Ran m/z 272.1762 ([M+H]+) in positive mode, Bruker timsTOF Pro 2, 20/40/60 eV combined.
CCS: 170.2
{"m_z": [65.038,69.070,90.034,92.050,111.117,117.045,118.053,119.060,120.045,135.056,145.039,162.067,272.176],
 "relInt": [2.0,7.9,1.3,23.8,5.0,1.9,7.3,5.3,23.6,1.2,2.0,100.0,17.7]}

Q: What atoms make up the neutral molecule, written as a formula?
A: C16H21N3O
Q: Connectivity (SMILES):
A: c1cc(NC2CCCCCCC2)cc(-c2nnco2)c1
Q: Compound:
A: N-[3-(1,3,4-oxadiazol-2-yl)phenyl]cyclooctanamine
